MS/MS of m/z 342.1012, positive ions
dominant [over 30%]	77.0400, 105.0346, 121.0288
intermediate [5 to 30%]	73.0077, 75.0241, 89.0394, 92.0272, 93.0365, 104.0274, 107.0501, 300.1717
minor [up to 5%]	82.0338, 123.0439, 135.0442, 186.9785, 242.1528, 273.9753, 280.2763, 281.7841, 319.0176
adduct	[M+H]+
candidate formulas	C12H21Cl2F4NO (+0.9 ppm), C15H19NO6S (+1.8 ppm), C9H20F4N3O2PS (-3.1 ppm), C14H20N3O3PS (-7.0 ppm); 79 CHNOPSFCl formulas within 10 ppm
formula	C15H19NO6S
precursor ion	C15H20NO6S+
diagnostic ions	105.0346 = benzoyl; 77.0400 = phenyl
smiles	c1(S(=O)(=O)CCOC)ccc(C(=O)N2CCCC2C(=O)O)cc1
instrument	Bruker timsTOF Pro 2
collision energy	60 eV
ccs	175.8
